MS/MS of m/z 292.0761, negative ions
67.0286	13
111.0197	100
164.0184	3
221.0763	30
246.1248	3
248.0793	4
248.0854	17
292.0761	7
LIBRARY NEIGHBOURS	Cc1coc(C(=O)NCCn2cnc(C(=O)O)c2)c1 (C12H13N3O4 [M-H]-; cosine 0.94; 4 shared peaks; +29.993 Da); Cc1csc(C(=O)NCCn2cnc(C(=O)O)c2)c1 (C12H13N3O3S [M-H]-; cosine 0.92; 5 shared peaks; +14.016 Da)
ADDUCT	[M-H]-
NEUTRAL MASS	293.0834
FORMULA	C13H15N3O3S
NEUTRAL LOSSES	CO2 (carbon dioxide) to 248.0854
RDBE	8
SMILES	c1(C(=O)O)cn(CCNC(=O)c2sccc2CC)cn1
INSTRUMENT	Bruker timsTOF Pro 2
COLLISION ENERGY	20/40/60 eV combined
CCS	178.6
